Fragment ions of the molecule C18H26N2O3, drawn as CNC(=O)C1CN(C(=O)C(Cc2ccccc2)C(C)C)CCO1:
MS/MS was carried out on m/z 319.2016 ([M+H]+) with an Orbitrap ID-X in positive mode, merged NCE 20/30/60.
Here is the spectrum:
86.0597 18
91.0539 100
105.0695 47
116.0703 2
145.0968 69
147.1165 30
178.1226 3
319.2021 4
